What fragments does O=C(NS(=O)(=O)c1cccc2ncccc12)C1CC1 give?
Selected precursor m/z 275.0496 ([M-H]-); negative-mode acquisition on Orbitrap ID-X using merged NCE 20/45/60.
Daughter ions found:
{"peak_list": [[275.0496, 1.00, "C13H11N2O3S-"], [144.0449, 0.96], [41.9981, 0.15, "CNO-"], [143.0609, 0.07], [128.0501, 0.05, "C9H6N-"], [84.0449, 0.04, "C4H6NO-"]]}
